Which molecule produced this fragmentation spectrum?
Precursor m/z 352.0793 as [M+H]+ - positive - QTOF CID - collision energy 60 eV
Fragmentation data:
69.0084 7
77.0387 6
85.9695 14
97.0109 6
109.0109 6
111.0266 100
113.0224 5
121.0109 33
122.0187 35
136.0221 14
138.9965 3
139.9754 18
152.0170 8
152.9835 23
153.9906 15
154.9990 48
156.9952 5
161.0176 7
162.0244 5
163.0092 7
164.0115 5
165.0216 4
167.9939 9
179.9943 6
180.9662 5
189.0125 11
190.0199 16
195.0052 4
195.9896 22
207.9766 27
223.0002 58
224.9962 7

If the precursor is [M+H]+, then M = 352.0793 - 1.0073 = 351.0720 Da.
Tolerance 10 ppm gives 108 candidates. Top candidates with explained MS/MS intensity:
C12H18FN3O4S2 -0.7 ppm, 75%
C13H22NO4PS2 -2.2 ppm, 75%
C9H16F3N3O6S +2.4 ppm, 80%
C15H17N3O3S2 +2.5 ppm, 96%
C11H16F2N5O2PS -2.9 ppm, 77%
C15H17N3O3S2 accounts for the largest share of fragment intensity and is selected (+2.5 ppm, RDBE 9).
Assigned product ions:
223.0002 C9H7N2OS2+, loss of C6H11NO2
207.9766 C8H4N2OS2+, loss of C7H14NO2
167.9939 C7H6NS2+, loss of C8H12N2O3
97.0109 C5H5S+, loss of C10H13N3O3S
69.0084 C2HN2O+, loss of C13H17NO2S2
The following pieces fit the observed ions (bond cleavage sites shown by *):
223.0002 *C(=O)Nc1nc(-c2ccc(C)s2)cs1
207.9766 *C(=O)Nc1nc(-c2ccc(*)s2)cs1
167.9939 *c1ccc(-c2csc(*)n2)s1
97.0109 *c1ccc(C)s1
Our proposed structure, Cc1ccc(-c2csc(NC(=O)C(=O)NCC3CCCO3)n2)s1, matches the formula C15H17N3O3S2.
